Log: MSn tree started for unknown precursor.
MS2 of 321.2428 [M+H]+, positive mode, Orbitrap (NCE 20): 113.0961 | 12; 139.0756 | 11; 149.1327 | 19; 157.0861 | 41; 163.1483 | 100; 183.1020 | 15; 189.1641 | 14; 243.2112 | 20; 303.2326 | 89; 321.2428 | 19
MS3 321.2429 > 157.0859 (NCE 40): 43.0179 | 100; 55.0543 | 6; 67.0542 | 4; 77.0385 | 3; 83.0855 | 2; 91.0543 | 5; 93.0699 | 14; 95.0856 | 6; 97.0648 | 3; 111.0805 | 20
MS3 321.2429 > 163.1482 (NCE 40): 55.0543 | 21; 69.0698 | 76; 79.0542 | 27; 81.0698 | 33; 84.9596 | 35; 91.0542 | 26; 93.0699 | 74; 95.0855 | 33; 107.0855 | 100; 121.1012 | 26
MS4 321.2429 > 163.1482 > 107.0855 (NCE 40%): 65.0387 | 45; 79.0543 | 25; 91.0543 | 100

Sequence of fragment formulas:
C20H33O3+ -(C12H20)-> C8H13O3+
C20H33O3+ -(C8H14O3)-> C12H19+ -(C4H8)-> C8H11+
1. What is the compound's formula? C20H32O3
2. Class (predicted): Diterpenoids
3. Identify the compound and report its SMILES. CC1=CCC2C(C)(C)CCCC2(C)C12CCC(C)(CC(=O)O)O2
4. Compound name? Grindelic acid
